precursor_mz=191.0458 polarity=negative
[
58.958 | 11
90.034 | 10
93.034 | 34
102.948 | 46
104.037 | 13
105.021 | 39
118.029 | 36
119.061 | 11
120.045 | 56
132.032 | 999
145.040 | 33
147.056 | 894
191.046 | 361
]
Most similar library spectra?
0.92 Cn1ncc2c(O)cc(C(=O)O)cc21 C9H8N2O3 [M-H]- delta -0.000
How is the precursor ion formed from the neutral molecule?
[M-H]-
What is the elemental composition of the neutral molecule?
C9H8N2O3
Rings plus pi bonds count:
7
Predicted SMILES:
OC(=O)c1cc(O)c2c(cnn2C)c1
MS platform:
Orbitrap ID-X
Which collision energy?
merged NCE 20/30/60
